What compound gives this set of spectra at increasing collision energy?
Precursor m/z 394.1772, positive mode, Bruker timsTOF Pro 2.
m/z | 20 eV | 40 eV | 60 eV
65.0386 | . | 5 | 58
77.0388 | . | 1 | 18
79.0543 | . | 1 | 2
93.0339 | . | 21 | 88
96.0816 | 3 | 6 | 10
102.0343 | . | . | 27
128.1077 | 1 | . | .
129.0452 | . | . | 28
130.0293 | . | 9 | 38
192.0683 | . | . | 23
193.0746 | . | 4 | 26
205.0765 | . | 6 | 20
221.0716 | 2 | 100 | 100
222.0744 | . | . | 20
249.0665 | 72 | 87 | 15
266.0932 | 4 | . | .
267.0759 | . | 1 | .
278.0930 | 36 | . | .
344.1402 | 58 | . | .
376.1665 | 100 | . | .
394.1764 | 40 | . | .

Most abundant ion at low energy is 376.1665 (C22H22N3O3+); at high energy it is 221.0716 (C14H9N2O+).
So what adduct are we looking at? [M+H]+. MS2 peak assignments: 376.1665 C22H22N3O3+, 344.1402 C21H18N3O2+, 278.0930 C16H12N3O2+, 249.0665 C15H9N2O2+, 221.0716 C14H9N2O+, 205.0765 C14H9N2+, 192.0683 C13H8N2+, 130.0293 C8H4NO+. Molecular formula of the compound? C22H23N3O4. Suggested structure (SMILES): COCC1(O)CCN(C(=O)c2nn(-c3ccccc3)c(=O)c3ccccc23)CC1. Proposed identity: 4-[4-hydroxy-4-(methoxymethyl)piperidine-1-carbonyl]-2-phenyl-1,2-dihydrophthalazin-1-one.
